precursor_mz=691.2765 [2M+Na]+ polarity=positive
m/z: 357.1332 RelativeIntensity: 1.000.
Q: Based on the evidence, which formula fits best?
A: C19H18N4O2
Q: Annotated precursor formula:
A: C38H36N8NaO4+
Q: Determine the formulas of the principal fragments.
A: 357.1332 C19H18N4NaO2+
Q: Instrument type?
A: Bruker timsTOF Pro 2
Q: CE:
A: 40 eV
Q: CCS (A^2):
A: 261.7
